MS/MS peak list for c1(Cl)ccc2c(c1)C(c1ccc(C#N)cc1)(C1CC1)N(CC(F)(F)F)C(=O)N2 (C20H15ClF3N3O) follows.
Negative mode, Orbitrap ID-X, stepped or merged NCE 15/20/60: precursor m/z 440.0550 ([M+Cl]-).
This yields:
404.0765,100 <C20H14ClF3N3O->
364.0639,28 <C20H12ClFN3O->
102.0345,10 <C7H4N->
384.0705,5 <C20H13ClF2N3O->
251.0370,5 <C15H8ClN2->
316.0633,2 <C19H11ClN3->
